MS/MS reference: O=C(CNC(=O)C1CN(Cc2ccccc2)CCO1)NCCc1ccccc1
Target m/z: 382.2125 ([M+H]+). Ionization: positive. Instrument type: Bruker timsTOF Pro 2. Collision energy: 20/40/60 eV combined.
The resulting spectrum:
# Peak m/z | rel. int.
86.0609 | 2.2
91.0547 | 100.0
112.0401 | 5.2
120.0813 | 4.1
169.0602 | 2.4
176.1074 | 23.2
195.1162 | 5.2
212.1451 | 4.4
233.1297 | 7.0
261.1241 | 5.4
269.1650 | 4.4
382.2132 | 78.9
